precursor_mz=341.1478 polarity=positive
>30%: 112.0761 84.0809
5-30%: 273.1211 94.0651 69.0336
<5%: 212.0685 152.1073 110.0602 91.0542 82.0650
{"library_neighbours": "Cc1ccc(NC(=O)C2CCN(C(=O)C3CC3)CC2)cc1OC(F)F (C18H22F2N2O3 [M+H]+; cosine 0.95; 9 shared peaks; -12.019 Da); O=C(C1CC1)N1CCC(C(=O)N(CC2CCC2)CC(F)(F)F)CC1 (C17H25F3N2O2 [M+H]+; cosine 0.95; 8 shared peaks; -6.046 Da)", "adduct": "[M+H]+", "candidate_formulas": "C12H25FN4O2S2 (+0.7 ppm), C17H19F3N2O2 (+1.9 ppm), C20H18F2N2O (+5.3 ppm), C17H25ClN2OS (+8.6 ppm); 62 CHNOPSFCl formulas within 10 ppm", "formula": "C17H19F3N2O2", "precursor_ion": "C17H20F3N2O2+", "fragments": "273.1211 C13H16F3N2O+, 112.0761 C6H10NO+, 94.0651 C6H8N+, 84.0809 C5H10N+, 69.0336 C4H5O+", "diagnostic_ions": "84.0809 = tetrahydropyridinium (piperidine type)", "smiles": "O=C(Nc1cccc(C(F)(F)F)c1)C1CCN(C(=O)C2CC2)CC1", "instrument": "Bruker timsTOF Pro 2", "collision_energy": "40 eV", "ccs": "179.9"}
